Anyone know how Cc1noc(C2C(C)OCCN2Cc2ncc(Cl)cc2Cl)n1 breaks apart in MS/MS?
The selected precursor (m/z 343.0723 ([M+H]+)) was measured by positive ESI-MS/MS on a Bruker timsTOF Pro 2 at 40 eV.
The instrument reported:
mz = 99.069; 84.046; 98.061; 259.041; 161.988
rel_int = 1.00; 0.14; 0.10; 0.08; 0.06
ann = -; C4H6NO+; C5H8NO+; C11H13Cl2N2O+; C6H6Cl2N+
